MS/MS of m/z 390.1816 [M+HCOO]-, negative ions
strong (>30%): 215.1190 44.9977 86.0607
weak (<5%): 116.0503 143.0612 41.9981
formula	C22H23N3O
smiles	CCCC(=O)N(Cc1cccc2[nH]ccc12)Cc1cccc2[nH]ccc12
name	N,N-bis(1H-indol-4-ylmethyl)butanamide
instrument	Orbitrap ID-X
collision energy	60% (normalized)
